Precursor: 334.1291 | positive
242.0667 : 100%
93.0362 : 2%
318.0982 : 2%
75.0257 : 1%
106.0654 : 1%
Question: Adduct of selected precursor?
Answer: [M+H]+
Question: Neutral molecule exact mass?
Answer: 333.1219
Question: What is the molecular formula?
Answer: C17H23NO2SSi
Question: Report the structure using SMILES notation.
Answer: Cc1ccc(S(=O)(=O)NC[Si](C)(C)Cc2ccccc2)cc1
Question: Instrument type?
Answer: Orbitrap ID-X
Question: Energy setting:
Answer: NCE 20%
